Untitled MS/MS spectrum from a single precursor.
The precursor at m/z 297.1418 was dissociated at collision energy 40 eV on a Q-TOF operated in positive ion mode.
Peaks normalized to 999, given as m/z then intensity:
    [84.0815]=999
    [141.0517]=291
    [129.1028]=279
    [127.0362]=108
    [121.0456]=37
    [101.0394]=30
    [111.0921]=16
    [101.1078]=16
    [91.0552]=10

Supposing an [M+H]+ ion, M works out to 297.1418 - 1.0073 = 296.1345 Da.
Formula: C15H18F2N2O2, +3.0 ppm, RDBE 7 (one of 26 candidates at 10 ppm).
Can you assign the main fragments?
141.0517 C8H7F2+, loss of C7H12N2O2
129.1028 C6H13N2O+, loss of C9H6F2O
127.0362 C7H5F2+, loss of C8H14N2O2
84.0815 C5H10N+, loss of C10H9F2NO2
Fragment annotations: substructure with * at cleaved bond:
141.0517 *CCc1ccc(F)c(F)c1
129.1028 *NC1CCCCNC1=O
127.0362 *Cc1ccc(F)c(F)c1
The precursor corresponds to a C15H18F2N2O2 species with structure O=C(CCc1ccc(F)c(F)c1)NC1CCCCNC1=O.
